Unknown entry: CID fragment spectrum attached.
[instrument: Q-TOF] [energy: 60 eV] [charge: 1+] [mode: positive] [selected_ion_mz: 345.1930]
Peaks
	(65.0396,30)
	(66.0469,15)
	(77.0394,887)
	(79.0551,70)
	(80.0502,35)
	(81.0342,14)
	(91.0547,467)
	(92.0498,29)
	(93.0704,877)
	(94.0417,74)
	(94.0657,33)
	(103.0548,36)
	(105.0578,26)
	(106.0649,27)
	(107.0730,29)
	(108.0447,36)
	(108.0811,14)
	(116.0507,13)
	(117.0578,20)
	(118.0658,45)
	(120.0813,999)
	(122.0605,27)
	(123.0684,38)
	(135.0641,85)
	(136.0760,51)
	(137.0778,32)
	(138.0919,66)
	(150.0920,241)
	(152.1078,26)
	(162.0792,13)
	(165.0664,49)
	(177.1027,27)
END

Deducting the [M+H]+ adduct from the precursor gives 345.1930 - 1.0073 = 344.1857 Da.
At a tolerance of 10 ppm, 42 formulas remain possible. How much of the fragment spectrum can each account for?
C15H25FN4O4 -0.8 ppm, 99%
C18H24N4O3 +2.6 ppm, 98%
C15H28N4O3S -7.2 ppm, 98%
Parsimony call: C18H24N4O3 (+2.6 ppm, RDBE 9) beats C15H25FN4O4, which covers the fragments equally but needs more heteroatom kinds.
Interpretation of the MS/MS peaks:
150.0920 C9H12NO+, loss of C9H13N3O2
138.0919 C8H12NO+, loss of C10H13N3O2
136.0760 C8H10NO+, loss of C10H15N3O2
120.0813 C8H10N+, loss of C10H15N3O3
91.0547 C7H7+, loss of C11H18N4O3
79.0551 C6H7+, loss of C12H18N4O3
77.0394 C6H5+, loss of C12H20N4O3
Formula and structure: C18H24N4O3; COc1c(C)cnc(CN2CC3COCC3(c3nnc(C)o3)C2)c1C
